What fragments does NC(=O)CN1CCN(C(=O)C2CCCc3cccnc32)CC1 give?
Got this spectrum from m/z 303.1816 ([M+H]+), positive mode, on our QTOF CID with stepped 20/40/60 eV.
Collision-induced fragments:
303.1823 (999, C16H23N4O2+), 132.0814 (911, C9H10N+), 117.0577 (486, C8H7N+), 144.1135 (261, C6H14N3O+), 160.0760 (192, C10H10NO+), 99.0922 (144, C5H11N2+), 130.0656 (88, C9H8N+), 203.1182 (40, C12H15N2O+), 178.0869 (32, C10H12NO2+), 115.0545 (24, C9H7+)
Collision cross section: 163.8
